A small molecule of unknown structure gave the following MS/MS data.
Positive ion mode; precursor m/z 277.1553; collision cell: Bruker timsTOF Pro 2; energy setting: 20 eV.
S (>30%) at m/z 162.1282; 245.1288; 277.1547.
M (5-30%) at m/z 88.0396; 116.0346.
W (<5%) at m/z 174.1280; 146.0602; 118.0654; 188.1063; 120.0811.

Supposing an [M+H]+ ion, M works out to 277.1553 - 1.0073 = 276.1480 Da.
A 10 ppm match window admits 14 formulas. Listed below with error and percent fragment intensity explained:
C15H20N2O3 +2.3 ppm, 100%
C9H21N6O2P +6.0 ppm, 98%
C10H20F4N2O2 +7.0 ppm, 83%
C8H17FN8O2 +7.9 ppm, 99%
Formula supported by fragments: C15H20N2O3, +2.3 ppm, RDBE 7.
Product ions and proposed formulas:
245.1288 C14H17N2O2+, loss of methanol (CH4O)
162.1282 C11H16N+, loss of C4H5NO3
116.0346 C4H6NO3+, loss of C11H15N
88.0396 C3H6NO2+, loss of C12H15NO
These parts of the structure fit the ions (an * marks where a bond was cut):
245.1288 *C(=O)NCC(=O)N1CCCC(C)c2ccccc21
162.1282 *N1CCCC(C)c2ccccc21
116.0346 *C(=O)CNC(=O)OC
88.0396 *CNC(=O)OC
So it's COC(=O)NCC(=O)N1CCCC(C)c2ccccc21, which fits C15H20N2O3.
